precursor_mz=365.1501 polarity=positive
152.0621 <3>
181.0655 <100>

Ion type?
[M+H]+
Provide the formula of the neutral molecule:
C21H20N2O4
Q: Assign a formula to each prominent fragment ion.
181.0655 C13H9O+; 152.0621 C12H8+
Structural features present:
amide, lactam, alcohol, benzene ring
Proposed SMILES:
O=C(C1c2ccccc2Oc2ccccc21)N1CC2(CC(O)CNC2=O)C1
Instrument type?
Bruker timsTOF Pro 2
Which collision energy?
60 eV
CCS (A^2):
184.4
